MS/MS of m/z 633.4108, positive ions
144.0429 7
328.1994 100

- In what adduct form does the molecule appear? [2M+Na]+
- Empirical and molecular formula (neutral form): C17H27N3O2
- What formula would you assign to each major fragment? 328.1994 C17H27N3NaO2+; 144.0429 C7H7NNaO+
- Top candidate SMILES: c1c(C)c[nH]c(=O)c1CNC(=O)C(CN)C1CCCCCC1
- MS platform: Bruker timsTOF Pro 2
- CE: 60 eV
- CCS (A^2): 259.8
